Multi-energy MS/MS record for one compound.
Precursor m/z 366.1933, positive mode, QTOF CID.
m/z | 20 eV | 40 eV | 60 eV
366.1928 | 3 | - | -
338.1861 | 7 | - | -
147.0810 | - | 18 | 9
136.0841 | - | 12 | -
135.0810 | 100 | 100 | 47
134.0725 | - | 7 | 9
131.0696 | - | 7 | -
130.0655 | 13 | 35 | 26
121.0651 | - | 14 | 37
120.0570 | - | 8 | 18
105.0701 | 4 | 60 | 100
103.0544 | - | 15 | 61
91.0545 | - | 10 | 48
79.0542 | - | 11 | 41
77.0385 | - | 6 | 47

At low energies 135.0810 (C9H11O+) dominates the spectrum; 105.0701 (C8H9+) does so at high energies.
Adduct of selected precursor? [M+H]+. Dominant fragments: 147.0810 C10H11O+, 135.0810 C9H11O+, 130.0655 C9H8N+, 121.0651 C8H9O+, 105.0701 C8H9+, 103.0544 C8H7+, 91.0545 C7H7+, 79.0542 C6H7+. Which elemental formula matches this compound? C20H23N5O2. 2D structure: COc1ccc(CCNC(=O)Cn2nnc(Cc3ccc(C)cc3)n2)cc1. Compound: N-[2-(4-methoxyphenyl)ethyl]-2-{5-[(4-methylphenyl)methyl]-2H-1,2,3,4-tetrazol-2-yl}acetamide.
